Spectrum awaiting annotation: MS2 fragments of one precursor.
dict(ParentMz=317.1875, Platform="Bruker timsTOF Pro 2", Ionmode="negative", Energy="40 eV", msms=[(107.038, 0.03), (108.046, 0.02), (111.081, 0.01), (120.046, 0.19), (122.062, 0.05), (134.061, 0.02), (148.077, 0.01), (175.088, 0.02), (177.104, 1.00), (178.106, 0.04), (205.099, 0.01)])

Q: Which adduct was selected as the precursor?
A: [M-H]-
Q: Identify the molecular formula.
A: C18H26N2O3
Q: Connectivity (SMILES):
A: O=C(C(O)C1CCCCC1)N1CCN(c2cccc(O)c2)CC1
Q: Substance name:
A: 2-cyclohexyl-2-hydroxy-1-[4-(3-hydroxyphenyl)piperazin-1-yl]ethan-1-one
